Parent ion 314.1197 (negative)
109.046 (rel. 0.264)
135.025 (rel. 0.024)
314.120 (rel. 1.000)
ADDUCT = [M-H]-
CANDIDATE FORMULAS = C15H23Cl2N3 (+0.2 ppm), C18H18FNO3 (-0.3 ppm), C14H17N7S (+1.1 ppm), C10H22FN3O5S (+1.8 ppm); 23 CHNOPSFCl formulas within 5 ppm
FORMULA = C18H18FNO3
FRAGMENTS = 109.046 C7H6F-
SMILES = O=C(Cc1ccc(F)cc1)Nc1cccc(C2OCCCO2)c1
INSTRUMENT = Orbitrap ID-X
COLLISION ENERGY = NCE 20%
